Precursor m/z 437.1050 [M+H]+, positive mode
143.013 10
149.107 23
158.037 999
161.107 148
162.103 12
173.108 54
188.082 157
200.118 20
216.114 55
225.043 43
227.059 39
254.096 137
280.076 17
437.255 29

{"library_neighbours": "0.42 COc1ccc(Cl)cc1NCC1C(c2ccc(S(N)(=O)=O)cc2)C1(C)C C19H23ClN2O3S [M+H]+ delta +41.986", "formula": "C19H21ClN4O4S", "precursor_ion": "C19H22ClN4O4S+", "smiles": "COc1ccc(Cl)cc1NC(=O)NCCN1c2ccccc2N(C2CC2)S1(=O)=O", "instrument": "Orbitrap ID-X", "collision_energy": "NCE 20"}
